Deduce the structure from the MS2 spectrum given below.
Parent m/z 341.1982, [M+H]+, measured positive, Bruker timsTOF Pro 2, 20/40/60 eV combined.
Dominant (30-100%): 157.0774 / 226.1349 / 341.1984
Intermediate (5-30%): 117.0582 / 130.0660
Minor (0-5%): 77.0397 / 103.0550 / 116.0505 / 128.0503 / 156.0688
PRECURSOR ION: C19H25N4O2+
FRAGMENTS: 226.1349 C14H16N3+, 157.0774 C10H9N2+, 130.0660 C9H8N+, 117.0582 C8H7N+, 116.0505 C8H6N+
FORMULA: C19H24N4O2
GROUPS: amide; tertiary amine; benzene ring; morpholine; pyrrolidine; pyrazole
SMILES: O=C(C1CCCN1Cc1ccn(-c2ccccc2)n1)N1CCOCC1
NAME: 4-{1-[(1-phenyl-1H-pyrazol-3-yl)methyl]pyrrolidine-2-carbonyl}morpholine
